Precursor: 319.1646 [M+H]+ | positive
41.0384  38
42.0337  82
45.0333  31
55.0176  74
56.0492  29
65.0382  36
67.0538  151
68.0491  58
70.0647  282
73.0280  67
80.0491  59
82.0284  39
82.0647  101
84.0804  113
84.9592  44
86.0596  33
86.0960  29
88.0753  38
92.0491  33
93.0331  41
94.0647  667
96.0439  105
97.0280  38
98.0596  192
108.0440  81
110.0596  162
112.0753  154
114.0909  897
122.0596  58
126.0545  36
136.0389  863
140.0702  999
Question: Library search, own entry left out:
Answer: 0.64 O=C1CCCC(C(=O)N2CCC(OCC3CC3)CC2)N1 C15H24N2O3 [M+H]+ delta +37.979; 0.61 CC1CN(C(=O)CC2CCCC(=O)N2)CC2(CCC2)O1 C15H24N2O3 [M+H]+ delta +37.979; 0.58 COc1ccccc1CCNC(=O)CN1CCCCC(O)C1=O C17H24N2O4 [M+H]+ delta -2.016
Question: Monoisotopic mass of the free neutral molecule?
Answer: 318.1580
Question: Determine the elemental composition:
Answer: C17H22N2O4
Question: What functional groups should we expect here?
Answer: imide; tertiary amine; benzene ring; morpholine
Question: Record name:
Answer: 3-(4-morpholinyl)-1-(2-propoxyphenyl)-2,5-pyrrolidinedione
Question: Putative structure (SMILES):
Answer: c1ccc(OCCC)c(N2C(=O)CC(N3CCOCC3)C2=O)c1
Question: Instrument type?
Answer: Orbitrap ID-X
Question: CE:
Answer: NCE 60%
